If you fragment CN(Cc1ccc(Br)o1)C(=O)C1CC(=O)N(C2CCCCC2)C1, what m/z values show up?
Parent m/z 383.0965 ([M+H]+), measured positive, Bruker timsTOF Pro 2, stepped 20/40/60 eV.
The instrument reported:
│ mass/charge │ rel_int │ annotation │
│ 83.0856 │ 9 │ C6H11+ │
│ 110.0604 │ 9 │ C6H8NO+ │
│ 112.1124 │ 40 │ C7H14N+ │
│ 126.0552 │ 9 │ C6H8NO2+ │
│ 130.9494 │ 38 │ C4H4Br+ │
│ 155.0820 │ 11 │ C7H11N2O2+ │
│ 158.9444 │ 100 │ C5H4BrO+ │
│ 301.0176 │ 6 │ C11H14BrN2O3+ │
│ 383.0968 │ 15 │ C17H24BrN2O3+ │
Collision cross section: 181.0
